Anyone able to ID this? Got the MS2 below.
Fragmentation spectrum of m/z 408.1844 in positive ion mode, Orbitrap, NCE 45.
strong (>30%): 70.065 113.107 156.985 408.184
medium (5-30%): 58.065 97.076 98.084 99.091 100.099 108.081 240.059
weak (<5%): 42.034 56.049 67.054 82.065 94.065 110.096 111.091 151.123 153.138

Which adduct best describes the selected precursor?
[M+H]+
Deduce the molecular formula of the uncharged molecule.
C21H27ClFN3O2
Structure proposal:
CN1CCN(CC#CCOC2CCN(C(=O)c3c(F)cccc3Cl)CC2)CC1
